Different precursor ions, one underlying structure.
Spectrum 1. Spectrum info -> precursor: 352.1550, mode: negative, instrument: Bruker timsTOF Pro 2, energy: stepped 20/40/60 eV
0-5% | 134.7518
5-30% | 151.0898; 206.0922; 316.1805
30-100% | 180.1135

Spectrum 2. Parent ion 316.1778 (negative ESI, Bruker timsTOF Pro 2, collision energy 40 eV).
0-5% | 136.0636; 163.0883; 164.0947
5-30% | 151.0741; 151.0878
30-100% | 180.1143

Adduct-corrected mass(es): 317.1856 from 352.1550 as [M+Cl]-, 317.1851 from 316.1778 as [M-H]-.
Best-fit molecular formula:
C16H23N5O2
Determine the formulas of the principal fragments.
from the [M-H]- precursor, 180.1143 C9H14N3O-; 151.0878 C8H11N2O-
SMILES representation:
CCc1n[nH]c(=O)c(CNC(=O)NCCn2cccc2)c1CC
